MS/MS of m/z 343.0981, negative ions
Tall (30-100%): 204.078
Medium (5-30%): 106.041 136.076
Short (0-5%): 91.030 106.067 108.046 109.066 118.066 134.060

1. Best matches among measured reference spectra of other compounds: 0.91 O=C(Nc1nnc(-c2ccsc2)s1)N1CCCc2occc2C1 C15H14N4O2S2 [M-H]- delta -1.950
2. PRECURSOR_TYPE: [M-H]-
3. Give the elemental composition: C15H16N6O2S
4. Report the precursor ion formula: C15H15N6O2S-
5. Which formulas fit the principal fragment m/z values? 136.076 C8H10NO-; 134.060 C8H8NO-
6. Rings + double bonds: 11
7. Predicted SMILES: C1CCc2occc2CN1C(=O)Nc1nnc(-c2cn[nH]c2C)s1
8. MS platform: Bruker timsTOF Pro 2
9. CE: 60 eV
10. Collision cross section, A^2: 188.6
